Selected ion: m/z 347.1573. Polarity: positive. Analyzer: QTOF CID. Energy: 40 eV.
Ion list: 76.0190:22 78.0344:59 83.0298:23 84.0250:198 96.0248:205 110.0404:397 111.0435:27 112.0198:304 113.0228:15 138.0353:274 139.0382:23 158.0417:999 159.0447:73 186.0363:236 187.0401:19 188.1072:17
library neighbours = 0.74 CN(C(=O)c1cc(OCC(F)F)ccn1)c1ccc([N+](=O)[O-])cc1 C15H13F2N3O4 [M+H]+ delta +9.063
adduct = [M+H]+
formula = C19H20F2N2O2
groups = amide, benzene ring, pyridine
smiles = CC1(C)CCN(C(=O)c2ncccc2OCC(F)F)c2ccccc21
